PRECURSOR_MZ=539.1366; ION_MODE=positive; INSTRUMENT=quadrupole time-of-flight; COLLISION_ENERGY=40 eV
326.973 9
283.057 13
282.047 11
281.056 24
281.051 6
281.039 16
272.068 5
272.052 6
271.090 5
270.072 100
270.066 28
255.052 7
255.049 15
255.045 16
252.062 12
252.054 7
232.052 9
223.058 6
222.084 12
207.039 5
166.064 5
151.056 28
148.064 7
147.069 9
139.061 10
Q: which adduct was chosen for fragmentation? [2M+H]+. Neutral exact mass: 269.0634. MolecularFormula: C11H12FN3O2S. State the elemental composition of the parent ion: C22H25F2N6O4S2+. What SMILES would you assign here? CS(=O)c1nncn1CCOc1ccc(F)cc1.
